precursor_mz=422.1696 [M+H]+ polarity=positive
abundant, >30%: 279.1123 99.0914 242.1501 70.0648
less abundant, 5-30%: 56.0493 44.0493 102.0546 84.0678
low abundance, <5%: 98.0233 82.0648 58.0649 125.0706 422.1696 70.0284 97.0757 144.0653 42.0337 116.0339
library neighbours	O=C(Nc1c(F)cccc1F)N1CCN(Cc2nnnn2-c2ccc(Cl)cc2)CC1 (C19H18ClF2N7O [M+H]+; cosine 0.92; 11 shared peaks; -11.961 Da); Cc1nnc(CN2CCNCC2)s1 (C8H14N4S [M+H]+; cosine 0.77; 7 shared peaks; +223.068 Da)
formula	C18H24ClN7O3
groups	ester; tertiary amine; urea; benzene ring; piperazine; aryl chloride
smiles	CCOC(=O)CCNC(=O)N1CCN(Cc2nnnn2-c2ccc(Cl)cc2)CC1
instrument	Orbitrap ID-X
collision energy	NCE 15/20/60 merged
